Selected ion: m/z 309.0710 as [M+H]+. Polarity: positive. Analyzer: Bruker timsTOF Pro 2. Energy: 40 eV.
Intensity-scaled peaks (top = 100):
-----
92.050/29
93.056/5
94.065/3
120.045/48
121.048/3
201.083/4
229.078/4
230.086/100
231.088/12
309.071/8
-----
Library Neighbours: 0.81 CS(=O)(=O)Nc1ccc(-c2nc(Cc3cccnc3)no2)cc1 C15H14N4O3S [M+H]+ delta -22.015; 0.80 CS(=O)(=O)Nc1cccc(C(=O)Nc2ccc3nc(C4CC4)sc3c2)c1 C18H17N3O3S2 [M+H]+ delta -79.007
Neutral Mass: 308.0631
Candidate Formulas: C7H19ClFN4O2PS (-0.5 ppm), C14H13FN2O3S (+2.1 ppm), C9H16N4O4S2 (+7.9 ppm), C12H17ClO7 (-8.3 ppm); 75 CHNOPSFCl formulas within 10 ppm
Formula: C14H13FN2O3S
Groups: amide; sulfone; benzene ring; pyridine; aryl fluoride
Smiles: Cc1ncccc1C(=O)Nc1ccc(S(C)(=O)=O)c(F)c1
